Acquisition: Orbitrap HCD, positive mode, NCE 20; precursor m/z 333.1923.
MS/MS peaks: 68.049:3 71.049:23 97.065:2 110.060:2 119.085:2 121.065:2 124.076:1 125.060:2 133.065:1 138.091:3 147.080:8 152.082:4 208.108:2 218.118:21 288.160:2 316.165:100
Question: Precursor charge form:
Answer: [M+H]+
Question: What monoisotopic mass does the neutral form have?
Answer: 332.1848
Question: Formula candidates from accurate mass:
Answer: C9H26ClFN8O2 (-0.3 ppm), C17H24N4O3 (+0.6 ppm), C15H26F2N4S (+1.2 ppm), C14H28ClF3N2O (+2.4 ppm), C16H28O7 (+4.6 ppm); 15 CHNOPSFCl formulas within 5 ppm
Question: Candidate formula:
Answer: C17H24N4O3
Question: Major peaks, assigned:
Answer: 316.165 C17H22N3O3+, 152.082 C7H10N3O+, 147.080 C10H11O+, 71.049 C4H7O+, 68.049 C4H6N+
Question: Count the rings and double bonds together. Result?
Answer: 8
Question: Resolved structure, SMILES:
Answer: Cc1ccccc1OCC(O)Cn1cc(C(N)C2CCCO2)nn1
